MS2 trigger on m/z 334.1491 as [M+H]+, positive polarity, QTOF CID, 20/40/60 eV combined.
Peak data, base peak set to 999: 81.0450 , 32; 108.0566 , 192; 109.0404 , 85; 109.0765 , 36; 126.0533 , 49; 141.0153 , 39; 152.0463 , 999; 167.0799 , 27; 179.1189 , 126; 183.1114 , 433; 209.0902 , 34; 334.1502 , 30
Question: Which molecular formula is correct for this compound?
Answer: C13H18F3N5O2
Question: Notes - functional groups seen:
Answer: methoxy; tertiary amine; urea; piperazine; pyrimidine; trifluoromethyl
Question: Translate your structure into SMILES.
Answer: COc1nccc(NC(=O)N2CCN(CC(F)(F)F)C(C)C2)n1
